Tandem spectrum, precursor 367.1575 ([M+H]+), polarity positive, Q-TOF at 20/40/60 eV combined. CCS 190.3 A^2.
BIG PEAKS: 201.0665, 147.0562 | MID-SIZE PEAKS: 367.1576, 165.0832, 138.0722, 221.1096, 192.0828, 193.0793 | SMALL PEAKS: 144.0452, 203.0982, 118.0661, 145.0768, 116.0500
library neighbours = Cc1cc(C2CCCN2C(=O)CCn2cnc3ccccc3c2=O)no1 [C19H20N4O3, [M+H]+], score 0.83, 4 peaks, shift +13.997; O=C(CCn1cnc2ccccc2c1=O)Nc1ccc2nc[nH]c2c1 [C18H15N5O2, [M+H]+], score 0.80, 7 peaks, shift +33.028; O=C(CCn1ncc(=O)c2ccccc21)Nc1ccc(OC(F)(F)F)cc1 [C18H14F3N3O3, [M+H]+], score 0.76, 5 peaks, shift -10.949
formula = C20H19FN4O2
smiles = O=C(CCn1cnc2ccccc2c1=O)Nc1ccc2c(c1F)CCNC2
